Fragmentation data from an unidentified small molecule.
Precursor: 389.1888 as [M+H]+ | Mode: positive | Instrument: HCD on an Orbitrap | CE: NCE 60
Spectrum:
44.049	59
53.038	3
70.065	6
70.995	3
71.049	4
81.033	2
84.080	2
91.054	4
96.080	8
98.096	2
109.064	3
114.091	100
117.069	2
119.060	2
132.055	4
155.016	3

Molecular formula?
C21H28N2O3S
Structure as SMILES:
Cc1ccc(S(=O)(=O)NC(CCN2CCC(O)CC2)c2ccccc2)cc1
